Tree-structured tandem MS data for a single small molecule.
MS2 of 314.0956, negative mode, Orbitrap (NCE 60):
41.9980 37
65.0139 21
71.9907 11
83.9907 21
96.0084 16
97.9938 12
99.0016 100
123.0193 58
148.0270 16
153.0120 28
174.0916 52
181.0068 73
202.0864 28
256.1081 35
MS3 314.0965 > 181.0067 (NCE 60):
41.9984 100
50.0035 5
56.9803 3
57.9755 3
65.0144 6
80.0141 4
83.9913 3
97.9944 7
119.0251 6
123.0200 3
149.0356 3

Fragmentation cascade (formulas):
C16H16N3O2S- -(C9H11N)-> C7H5N2O2S-
- PRECURSOR_TYPE: [M-H]-
- Anyone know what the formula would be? C16H17N3O2S
- Annotation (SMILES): Cc1cc(C)cc(N2CC(C(=O)Nc3nccs3)CC2=O)c1
- So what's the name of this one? 1-(3,5-dimethylphenyl)-5-oxo-N-(1,3-thiazol-2-yl)pyrrolidine-3-carboxamide
